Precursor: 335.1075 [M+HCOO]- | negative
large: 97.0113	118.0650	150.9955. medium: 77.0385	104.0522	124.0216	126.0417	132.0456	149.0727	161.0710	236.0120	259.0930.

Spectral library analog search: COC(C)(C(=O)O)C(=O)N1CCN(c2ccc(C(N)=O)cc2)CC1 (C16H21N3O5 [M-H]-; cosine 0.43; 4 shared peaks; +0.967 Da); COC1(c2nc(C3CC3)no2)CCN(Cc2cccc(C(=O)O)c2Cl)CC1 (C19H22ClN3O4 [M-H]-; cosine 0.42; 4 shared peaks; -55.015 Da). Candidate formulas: C10H21F2O5P (-0.6 ppm), C15H18N2O2S (+1.4 ppm), C14H20ClFO3 (+2.7 ppm), C15H15FN2O3 (+9.1 ppm); 38 CHNOPSFCl formulas within 10 ppm. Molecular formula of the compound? C15H18N2O2S. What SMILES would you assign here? Cc1ccsc1CNC(=O)NC(CO)c1ccccc1. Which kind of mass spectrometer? Bruker timsTOF Pro 2. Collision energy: 40 eV. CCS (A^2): 181.4.
